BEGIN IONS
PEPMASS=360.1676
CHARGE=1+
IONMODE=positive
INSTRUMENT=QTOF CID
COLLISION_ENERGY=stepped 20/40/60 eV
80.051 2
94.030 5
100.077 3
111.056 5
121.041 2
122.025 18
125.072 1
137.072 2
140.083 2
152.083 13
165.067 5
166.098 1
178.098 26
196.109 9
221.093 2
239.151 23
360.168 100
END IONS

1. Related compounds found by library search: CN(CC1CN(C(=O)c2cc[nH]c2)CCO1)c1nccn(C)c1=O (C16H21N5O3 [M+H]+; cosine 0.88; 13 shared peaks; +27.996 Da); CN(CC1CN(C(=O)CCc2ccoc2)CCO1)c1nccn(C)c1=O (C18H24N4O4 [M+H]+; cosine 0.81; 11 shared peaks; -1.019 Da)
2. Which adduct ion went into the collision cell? [M+H]+
3. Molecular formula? C17H21N5O4
4. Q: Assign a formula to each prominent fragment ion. 239.151 C11H19N4O2+, 178.098 C9H12N3O+, 122.025 C6H4NO2+
5. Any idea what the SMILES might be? CN(CC1CN(C(=O)c2cccnc2O)CCO1)c1nccn(C)c1=O
6. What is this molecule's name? 3-({[4-(2-hydroxypyridine-3-carbonyl)morpholin-2-yl]methyl}(methyl)amino)-1-methyl-1,2-dihydropyrazin-2-one
